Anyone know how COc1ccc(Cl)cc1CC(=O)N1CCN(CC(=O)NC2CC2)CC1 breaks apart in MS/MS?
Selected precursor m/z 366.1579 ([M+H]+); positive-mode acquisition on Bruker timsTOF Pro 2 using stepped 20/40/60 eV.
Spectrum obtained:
major (over 30%) | 99.0925 [C5H11N2+]	125.0160 [C7H6Cl+]	155.0267 [C8H8ClO+]	184.1454 [C9H18N3O+]	366.1583 [C18H25ClN3O3+]
moderate (5 to 30%) | 70.0656 [C4H8N+]	89.0392 [C7H5+]	127.0316 [C7H8Cl+]	281.1053 [C14H18ClN2O2+]
minor (up to 5%) | 84.0686 [C4H8N2+]	91.0549 [C7H7+]	226.0632 [C11H13ClNO2+]
CCS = 189.7
